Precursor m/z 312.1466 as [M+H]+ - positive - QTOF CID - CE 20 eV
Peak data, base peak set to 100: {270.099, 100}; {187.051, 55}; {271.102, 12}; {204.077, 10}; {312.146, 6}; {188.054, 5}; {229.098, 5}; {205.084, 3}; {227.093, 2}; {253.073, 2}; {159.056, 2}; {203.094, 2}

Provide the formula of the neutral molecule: C16H17N5O2
SMILES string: CC(C)c1noc2nc(C3CC3)cc(C(=O)Nc3cc[nH]n3)c12
